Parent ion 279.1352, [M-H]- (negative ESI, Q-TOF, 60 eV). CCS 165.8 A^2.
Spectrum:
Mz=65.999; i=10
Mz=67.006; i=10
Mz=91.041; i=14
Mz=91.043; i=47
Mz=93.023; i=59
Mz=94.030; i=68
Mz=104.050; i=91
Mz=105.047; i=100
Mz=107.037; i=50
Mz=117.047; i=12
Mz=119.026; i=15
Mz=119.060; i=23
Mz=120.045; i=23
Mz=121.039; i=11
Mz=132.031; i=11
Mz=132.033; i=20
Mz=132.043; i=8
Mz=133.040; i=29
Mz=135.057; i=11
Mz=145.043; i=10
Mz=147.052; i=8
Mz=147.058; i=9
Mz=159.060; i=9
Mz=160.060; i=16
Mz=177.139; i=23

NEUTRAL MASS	280.1423
CANDIDATE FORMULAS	C14H20N2O4 (+0.6 ppm), C12H22F2N2OS (+1.4 ppm), C11H21FN2O5 (-3.5 ppm), C15H16N6 (-4.2 ppm), C15H21FN2S (+5.5 ppm); 18 CHNOPSFCl formulas within 10 ppm
FORMULA	C14H20N2O4
PRECURSOR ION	C14H19N2O4-
SMILES	COc1ccnc(C(=O)N(C)C(CC(C)C)C(=O)O)c1
